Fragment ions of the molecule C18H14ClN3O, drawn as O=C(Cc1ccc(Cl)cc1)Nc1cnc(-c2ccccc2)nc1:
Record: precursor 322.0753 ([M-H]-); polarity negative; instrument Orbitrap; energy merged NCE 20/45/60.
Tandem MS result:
strong (>30%): 125.016 322.074
medium (5-30%): 150.995 170.071
